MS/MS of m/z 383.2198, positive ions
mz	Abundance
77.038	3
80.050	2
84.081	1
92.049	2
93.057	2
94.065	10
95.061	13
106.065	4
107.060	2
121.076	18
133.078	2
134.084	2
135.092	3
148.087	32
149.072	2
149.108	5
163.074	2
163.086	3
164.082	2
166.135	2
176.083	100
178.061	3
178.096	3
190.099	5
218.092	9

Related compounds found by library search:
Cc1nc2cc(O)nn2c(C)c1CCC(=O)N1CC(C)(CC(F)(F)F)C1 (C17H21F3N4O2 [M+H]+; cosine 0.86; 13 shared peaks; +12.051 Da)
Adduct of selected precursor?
[M+H]+
Monoisotopic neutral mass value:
382.2117
From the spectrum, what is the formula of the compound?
C20H26N6O2
Precursor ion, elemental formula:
C20H27N6O2+
Top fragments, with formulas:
218.092 C11H12N3O2+, 190.099 C10H12N3O+, 176.083 C9H10N3O+, 149.108 C9H13N2+, 148.087 C8H10N3+, 121.076 C7H9N2+, 95.061 C5H7N2+, 94.065 C6H8N+
Connectivity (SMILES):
Cc1nc2cc(O)nn2c(C)c1CCC(=O)N1CCCC(c2cnn(C)c2)C1
MS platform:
Bruker timsTOF Pro 2
Energy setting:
60 eV
CCS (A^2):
182.5
